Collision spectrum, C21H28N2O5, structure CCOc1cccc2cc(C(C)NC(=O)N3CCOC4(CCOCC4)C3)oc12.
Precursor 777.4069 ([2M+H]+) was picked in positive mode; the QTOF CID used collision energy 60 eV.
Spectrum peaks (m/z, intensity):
mz,intensity,formula
189.091,100,C12H13O2+
184.098,42,C9H14NO3+
227.139,15,C11H19N2O3+
227.143,11,
201.123,7,C9H17N2O3+
158.119,5,C8H16NO2+
183.116,5,
156.069,4,C10H8N2+
156.067,2,C7H10NO3+
191.105,2,
Collision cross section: 272.8
